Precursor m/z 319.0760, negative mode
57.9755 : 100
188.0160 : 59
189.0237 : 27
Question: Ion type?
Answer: [M-H]-
Question: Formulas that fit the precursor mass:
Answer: C8H11ClF2N10 (+2.5 ppm), C16H12N6S (-3.6 ppm), C17H18Cl2N2 (-4.5 ppm), C13H21O5PS (-4.5 ppm), C20H13FO3 (-5.0 ppm); 43 CHNOPSFCl formulas within 5 ppm
Question: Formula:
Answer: C16H12N6S
Question: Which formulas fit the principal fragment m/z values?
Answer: 189.0237 C8H5N4S-; 188.0160 C8H4N4S-
Question: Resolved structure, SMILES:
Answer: c1ccc2[nH]c(CSc3n[nH]c4nc5ccccc5n34)nc2c1
Question: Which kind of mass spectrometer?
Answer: Orbitrap ID-X, MSn scans merged into one pseudo-MS2
Question: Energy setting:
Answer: merged NCE 20/30/40/60
